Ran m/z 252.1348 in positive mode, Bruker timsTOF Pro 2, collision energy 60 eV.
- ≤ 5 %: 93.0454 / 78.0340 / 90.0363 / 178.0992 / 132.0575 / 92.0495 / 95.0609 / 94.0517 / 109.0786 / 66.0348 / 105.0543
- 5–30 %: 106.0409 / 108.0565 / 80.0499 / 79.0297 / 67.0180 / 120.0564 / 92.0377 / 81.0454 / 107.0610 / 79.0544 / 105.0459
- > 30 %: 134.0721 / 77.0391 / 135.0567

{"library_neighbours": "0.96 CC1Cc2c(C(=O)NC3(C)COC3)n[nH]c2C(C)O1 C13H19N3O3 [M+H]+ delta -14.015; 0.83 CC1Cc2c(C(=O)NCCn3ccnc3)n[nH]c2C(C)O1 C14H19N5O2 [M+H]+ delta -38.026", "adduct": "[M+H]+", "formula": "C12H17N3O3", "fragments": "135.0567 C7H7N2O+; 134.0721 C7H8N3+; 106.0409 C5H4N3+", "groups": "amide; pyrazole", "smiles": "CC1Cc2c(C(=O)NC3COC3)n[nH]c2C(C)O1"}
